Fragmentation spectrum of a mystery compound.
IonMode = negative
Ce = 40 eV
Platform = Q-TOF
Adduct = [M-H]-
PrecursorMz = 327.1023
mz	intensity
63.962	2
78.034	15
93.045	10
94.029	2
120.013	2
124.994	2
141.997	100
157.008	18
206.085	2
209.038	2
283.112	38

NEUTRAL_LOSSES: CO2 (carbon dioxide) to 283.112
Molecular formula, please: C14H20N2O5S
Groups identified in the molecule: carboxylic acid, sulfonamide, pyridine
SMILES: N(C(CC)C1CCCCO1)S(=O)(=O)c1ccc(C(=O)O)nc1
